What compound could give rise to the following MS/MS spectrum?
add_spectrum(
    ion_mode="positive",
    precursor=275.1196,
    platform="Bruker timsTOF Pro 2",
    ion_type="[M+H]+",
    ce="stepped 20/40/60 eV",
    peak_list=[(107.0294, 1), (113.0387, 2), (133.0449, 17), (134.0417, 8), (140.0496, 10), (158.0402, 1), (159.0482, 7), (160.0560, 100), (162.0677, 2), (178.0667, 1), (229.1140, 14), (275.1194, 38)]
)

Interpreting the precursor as [M+H]+ gives M = 275.1196 - 1.0073, i.e. 274.1123 Da.
24 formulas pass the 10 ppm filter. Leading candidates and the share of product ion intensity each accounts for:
C16H19O2P +0.2 ppm, 11%
C6H17F2N6O2P +1.7 ppm, 96%
C15H15FN2O2 +2.1 ppm, 95%
C8H12F2N8O +7.7 ppm, 90%
Parsimony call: C15H15FN2O2 (+2.1 ppm, RDBE 9) beats C6H17F2N6O2P, which covers the fragments equally but needs more heteroatom kinds.
What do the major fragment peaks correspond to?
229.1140 C14H14FN2+, loss of formic acid (or H2O + CO) (CH2O2)
160.0560 C10H7FN+, loss of C5H9NO2
159.0482 C10H6FN+, loss of C5H10NO2
140.0496 C10H6N+, loss of C5H10FNO2
Parts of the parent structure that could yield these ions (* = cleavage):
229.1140 *C1CCCN1Cc1cc(F)cc2cccnc12
160.0560 *Cc1cc(F)cc2cccnc12
159.0482 *Cc1cc(F)cc2cccnc12
140.0496 *Cc1cc(*)cc2cccnc12
Confirmed: O=C(O)C1CCCN1Cc1cc(F)cc2cccnc12 (C15H15FN2O2).
